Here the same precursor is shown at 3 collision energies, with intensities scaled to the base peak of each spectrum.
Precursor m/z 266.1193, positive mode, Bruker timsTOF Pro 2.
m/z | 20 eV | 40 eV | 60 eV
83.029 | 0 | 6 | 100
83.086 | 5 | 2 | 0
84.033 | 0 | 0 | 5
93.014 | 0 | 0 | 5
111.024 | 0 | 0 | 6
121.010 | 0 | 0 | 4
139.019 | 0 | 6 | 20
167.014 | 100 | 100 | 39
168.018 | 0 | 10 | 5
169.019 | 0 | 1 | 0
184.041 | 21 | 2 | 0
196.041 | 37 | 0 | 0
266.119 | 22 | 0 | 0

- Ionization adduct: [M+H-CH3OH]+
- Product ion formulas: 196.041 C9H7FNO3+, 184.041 C8H7FNO3+, 167.014 C8H4FO3+, 139.019 C7H4FO2+
- Top-ranked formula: C15H20FNO4
- Best-matching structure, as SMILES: COC(CNC(=O)c1ccc(C(=O)O)cc1F)C(C)(C)C
